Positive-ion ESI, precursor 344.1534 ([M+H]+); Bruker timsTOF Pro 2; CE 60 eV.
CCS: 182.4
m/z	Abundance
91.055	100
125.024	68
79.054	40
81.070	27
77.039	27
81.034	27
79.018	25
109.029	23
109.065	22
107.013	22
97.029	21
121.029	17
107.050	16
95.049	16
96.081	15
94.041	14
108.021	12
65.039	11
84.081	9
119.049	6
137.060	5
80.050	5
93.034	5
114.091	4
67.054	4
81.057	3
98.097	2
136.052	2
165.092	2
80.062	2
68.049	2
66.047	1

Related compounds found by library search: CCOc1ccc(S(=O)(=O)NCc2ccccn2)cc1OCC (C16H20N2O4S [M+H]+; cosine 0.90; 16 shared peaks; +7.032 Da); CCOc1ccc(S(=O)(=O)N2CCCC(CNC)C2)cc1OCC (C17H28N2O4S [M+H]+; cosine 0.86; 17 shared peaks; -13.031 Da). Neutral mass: 343.1453. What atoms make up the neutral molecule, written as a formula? C16H25NO5S. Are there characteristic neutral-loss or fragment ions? 77.039 = phenyl. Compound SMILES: CCOc1ccc(S(=O)(=O)N2CC(C)C(CO)C2)cc1OCC. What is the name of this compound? [(3S,4S)-1-(3,4-diethoxybenzenesulfonyl)-4-methylpyrrolidin-3-yl]methanol.
